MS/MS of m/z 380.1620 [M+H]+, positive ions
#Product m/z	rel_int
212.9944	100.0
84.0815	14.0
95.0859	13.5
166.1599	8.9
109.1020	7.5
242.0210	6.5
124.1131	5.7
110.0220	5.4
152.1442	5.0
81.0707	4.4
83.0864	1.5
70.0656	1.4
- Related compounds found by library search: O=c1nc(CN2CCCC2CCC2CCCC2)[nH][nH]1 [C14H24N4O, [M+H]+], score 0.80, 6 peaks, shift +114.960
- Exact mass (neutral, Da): 379.1541
- What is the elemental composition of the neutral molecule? C16H24F3N3O2S
- Assign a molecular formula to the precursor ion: C16H25F3N3O2S+
- What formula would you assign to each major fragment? 212.9944 C5H4F3N2O2S+; 95.0859 C7H11+; 84.0815 C5H10N+
- Which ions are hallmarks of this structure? 84.0815 = tetrahydropyridinium (piperidine type)
- What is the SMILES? O=S(=O)(c1cnn(CC(F)(F)F)c1)N1CCCC(C2CCCCC2)C1
- MS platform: Bruker timsTOF Pro 2
- Energy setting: 40 eV
- Collision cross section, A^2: 184.2
